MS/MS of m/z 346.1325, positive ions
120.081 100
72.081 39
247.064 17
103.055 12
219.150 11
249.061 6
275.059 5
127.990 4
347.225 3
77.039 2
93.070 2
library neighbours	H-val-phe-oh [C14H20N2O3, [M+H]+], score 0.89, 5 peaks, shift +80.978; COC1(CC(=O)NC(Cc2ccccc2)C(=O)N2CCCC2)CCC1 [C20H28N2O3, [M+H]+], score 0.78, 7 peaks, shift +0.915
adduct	[M+H]+
formula	C18H20ClN3O2
smiles	O=C(NC(Cc1ccccc1)C(=O)N1CCCC1)c1cc(Cl)c[nH]1
name	4-chloro-N-[1-oxo-3-phenyl-1-(pyrrolidin-1-yl)propan-2-yl]-1H-pyrrole-2-carboxamide
instrument	Bruker timsTOF Pro 2
collision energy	20/40/60 eV combined
ccs	180.7
